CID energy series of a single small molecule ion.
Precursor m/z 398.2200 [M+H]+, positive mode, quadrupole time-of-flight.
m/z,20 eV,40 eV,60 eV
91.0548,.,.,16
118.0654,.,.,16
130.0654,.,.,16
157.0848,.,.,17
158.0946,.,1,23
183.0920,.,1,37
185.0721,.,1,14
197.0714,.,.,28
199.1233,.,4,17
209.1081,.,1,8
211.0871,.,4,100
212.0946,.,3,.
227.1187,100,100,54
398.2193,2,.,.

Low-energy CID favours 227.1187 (C14H15N2O+), whereas high-energy CID favours 211.0871 (C13H11N2O+).
What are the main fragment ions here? 227.1187 C14H15N2O+; 211.0871 C13H11N2O+; 199.1233 C13H15N2+; 197.0714 C12H9N2O+; 185.0721 C11H9N2O+; 183.0920 C12H11N2+; 91.0548 C7H7+. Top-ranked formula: C21H27N5O3. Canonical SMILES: COCCc1noc(CN(C)C(=O)c2cnn(-c3ccc(C)cc3)c2C(C)C)n1.
